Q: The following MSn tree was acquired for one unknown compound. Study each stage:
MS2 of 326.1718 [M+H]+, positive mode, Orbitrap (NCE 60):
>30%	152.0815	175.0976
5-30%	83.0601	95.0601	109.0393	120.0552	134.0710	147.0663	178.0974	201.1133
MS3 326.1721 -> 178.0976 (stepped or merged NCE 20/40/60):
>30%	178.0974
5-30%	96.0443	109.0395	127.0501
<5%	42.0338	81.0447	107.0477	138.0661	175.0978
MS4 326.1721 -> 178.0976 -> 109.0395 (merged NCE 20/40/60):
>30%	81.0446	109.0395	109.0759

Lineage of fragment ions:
C16H20N7O+ -(C7H8N4)-> C9H12N3O+ -(C4H7N)-> C5H5N2O+
- Neutral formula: C16H19N7O
- Enter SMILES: COc1ccnc(N2CCN(c3nccn4nc(C)cc34)CC2)n1
